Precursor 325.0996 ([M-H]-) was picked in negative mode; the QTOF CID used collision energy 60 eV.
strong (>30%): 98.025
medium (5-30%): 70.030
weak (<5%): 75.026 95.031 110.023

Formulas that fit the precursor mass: C11H20F5O3P (-0.4 ppm), C18H15FN2O3 (+0.6 ppm), C7H18ClF3N6O3 (-3.8 ppm), C13H15F5N2O2 (+4.6 ppm), C11H18N8S2 (-8.3 ppm); 64 CHNOPSFCl formulas within 10 ppm. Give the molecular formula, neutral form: C18H15FN2O3. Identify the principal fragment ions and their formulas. 98.025 C4H4NO2-; 95.031 C6H4F-; 70.030 C3H4NO-. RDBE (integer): 12. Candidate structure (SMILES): O=C1CC(Cc2ccc(NC(=O)c3cccc(F)c3)cc2)C(=O)N1.
